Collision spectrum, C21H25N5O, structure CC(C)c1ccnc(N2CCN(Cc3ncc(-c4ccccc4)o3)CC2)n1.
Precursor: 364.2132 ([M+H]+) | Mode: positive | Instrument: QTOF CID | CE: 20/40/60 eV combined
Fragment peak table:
> 30 %: 103.054 364.214 [C21H26N5O+] 158.061 [C10H8NO+] 164.119 [C9H14N3+] 219.161 [C12H19N4+] 190.135 [C11H16N3+] | 5–30 %: 138.103 [C7H12N3+] 175.111 149.095 174.103 [C10H12N3+] 82.065 [C5H8N+] 77.039 [C6H5+] 105.033 205.145 [C11H17N4+] 148.087 [C8H10N3+] 162.103 [C9H12N3+]
Ion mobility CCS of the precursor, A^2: 201.7
